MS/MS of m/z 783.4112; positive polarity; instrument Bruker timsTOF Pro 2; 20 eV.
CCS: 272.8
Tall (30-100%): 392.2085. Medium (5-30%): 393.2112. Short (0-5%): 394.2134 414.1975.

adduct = [2M+H]+
neutral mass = 391.2008
formula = C22H25N5O2
